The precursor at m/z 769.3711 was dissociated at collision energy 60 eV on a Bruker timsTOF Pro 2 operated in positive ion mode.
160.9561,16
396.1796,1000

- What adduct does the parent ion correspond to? [2M+Na]+
- Which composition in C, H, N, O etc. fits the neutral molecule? C22H23N5O
- Product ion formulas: 396.1796 C22H23N5NaO+
- Degrees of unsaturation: 14
